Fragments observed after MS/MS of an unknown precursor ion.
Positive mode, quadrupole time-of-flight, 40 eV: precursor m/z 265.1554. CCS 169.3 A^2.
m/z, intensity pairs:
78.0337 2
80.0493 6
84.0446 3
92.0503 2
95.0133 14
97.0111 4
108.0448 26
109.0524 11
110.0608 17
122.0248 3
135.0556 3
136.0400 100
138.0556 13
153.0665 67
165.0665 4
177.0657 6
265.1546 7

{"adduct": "[M+H]+", "formula": "C14H20N2O3", "smiles": "CCC(NC(=O)c1ccc(=O)n(C)c1)C1CCCO1", "name": "1-methyl-6-oxo-N-[1-(oxolan-2-yl)propyl]-1,6-dihydropyridine-3-carboxamide"}
